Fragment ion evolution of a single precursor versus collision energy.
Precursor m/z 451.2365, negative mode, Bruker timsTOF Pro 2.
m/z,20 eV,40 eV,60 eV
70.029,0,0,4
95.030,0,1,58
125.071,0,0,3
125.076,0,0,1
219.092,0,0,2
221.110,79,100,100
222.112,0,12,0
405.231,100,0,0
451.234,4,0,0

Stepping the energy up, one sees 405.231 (C21H30FN4O3-) lose its lead to 221.110 (C12H14FN2O-).
1. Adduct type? [M+HCOO]-
2. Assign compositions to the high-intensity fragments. 405.231 C21H30FN4O3-, 221.110 C12H14FN2O-, 95.030 C6H4F-
3. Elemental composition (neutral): C21H31FN4O3
4. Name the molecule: 4-(4-fluorobenzamido)-N-[2-methyl-2-(morpholin-4-yl)propyl]piperidine-1-carboxamide
5. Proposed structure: C1CN(C(C)(C)CNC(=O)N2CCC(NC(=O)c3ccc(F)cc3)CC2)CCO1
